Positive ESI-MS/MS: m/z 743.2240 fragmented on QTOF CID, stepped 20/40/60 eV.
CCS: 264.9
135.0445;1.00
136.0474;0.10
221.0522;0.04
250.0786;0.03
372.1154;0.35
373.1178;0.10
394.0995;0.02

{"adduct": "[2M+H]+", "formula": "C19H15F2N3O3", "precursor_ion": "C38H31F4N6O6+", "fragments": "372.1154 C19H16F2N3O3+, 221.0522 C11H7F2N2O+, 135.0445 C8H7O2+", "smiles": "Cc1cn(-c2c(F)cccc2F)nc1C(=O)NCc1ccc2c(c1)OCO2"}
